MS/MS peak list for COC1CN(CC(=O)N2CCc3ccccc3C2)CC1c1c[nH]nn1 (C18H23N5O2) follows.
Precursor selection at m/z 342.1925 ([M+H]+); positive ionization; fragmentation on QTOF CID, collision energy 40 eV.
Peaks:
181.109 <100> C8H13N4O+
121.077 <13> C7H9N2+
149.083 <10> C7H9N4+
94.066 <10> C6H8N+
122.084 <7> C7H10N2+
124.077 <6> C7H10NO+
132.081 <6> C9H10N+
146.098 <5> C10H12N+
CCS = 187.5
